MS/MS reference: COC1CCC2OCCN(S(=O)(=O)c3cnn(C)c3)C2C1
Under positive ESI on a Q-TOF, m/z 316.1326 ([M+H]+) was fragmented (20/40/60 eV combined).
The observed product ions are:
77.040:85 79.055:136 108.082:76 110.097:64 138.092:403 145.007:999 188.049:736 206.060:76 216.044:65 242.060:236 284.107:324
